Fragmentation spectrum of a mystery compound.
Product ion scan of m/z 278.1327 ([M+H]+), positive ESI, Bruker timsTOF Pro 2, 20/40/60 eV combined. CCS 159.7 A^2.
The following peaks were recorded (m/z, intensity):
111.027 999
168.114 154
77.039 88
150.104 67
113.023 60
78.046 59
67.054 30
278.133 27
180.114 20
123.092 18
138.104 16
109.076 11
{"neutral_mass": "277.1249", "precursor_ion": "C14H20N3OS+", "fragments": "168.114 C8H14N3O+, 150.104 C8H12N3+, 111.027 C6H7S+", "formula": "C14H19N3OS", "rdbe": "7", "groups": "secondary amine; thiophene; imidazole", "name": "(2S,3S)-2-(1-methyl-1H-imidazol-2-yl)-N-[(5-methylthiophen-2-yl)methyl]oxolan-3-amine", "smiles": "Cc1ccc(CNC2CCOC2c2nccn2C)s1"}
